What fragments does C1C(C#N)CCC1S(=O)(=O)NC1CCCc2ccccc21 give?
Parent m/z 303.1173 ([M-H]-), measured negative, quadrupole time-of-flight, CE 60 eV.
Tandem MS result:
#m/z|height
63.964|100
77.966|8
78.973|9
79.982|77
91.055|2
Collision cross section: 171.7
